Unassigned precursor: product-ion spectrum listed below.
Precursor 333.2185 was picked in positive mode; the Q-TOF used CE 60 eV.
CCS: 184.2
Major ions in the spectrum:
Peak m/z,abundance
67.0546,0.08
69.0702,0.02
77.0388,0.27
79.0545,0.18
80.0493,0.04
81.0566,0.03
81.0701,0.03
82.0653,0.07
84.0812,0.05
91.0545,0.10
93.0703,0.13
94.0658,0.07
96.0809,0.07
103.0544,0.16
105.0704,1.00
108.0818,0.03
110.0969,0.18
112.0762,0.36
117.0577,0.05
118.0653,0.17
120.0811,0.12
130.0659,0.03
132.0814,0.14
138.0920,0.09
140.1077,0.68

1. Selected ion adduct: [M+H]+
2. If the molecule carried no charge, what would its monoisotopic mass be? 332.2100
3. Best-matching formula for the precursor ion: C19H29N2O3+
4. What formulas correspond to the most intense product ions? 140.1077 C8H14NO+; 118.0653 C8H8N+; 112.0762 C6H10NO+; 110.0969 C7H12N+; 105.0704 C8H9+; 103.0544 C8H7+; 79.0545 C6H7+; 77.0388 C6H5+
5. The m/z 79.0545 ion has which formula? C6H7+
6. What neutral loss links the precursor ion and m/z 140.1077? C11H15NO2
7. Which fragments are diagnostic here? 91.0545 = benzyl/tropylium, 77.0388 = phenyl
8. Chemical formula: C19H28N2O3
9. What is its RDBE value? 7
10. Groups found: amide; tertiary amine; benzene ring; morpholine
11. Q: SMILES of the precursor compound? C(C)OCc1ccccc1CNC(=O)CN1CCOC2(CCC2)C1
